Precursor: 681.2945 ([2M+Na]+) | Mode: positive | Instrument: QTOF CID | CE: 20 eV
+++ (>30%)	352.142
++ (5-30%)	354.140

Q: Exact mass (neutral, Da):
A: 329.1522
Q: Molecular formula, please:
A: C13H23N5O3S
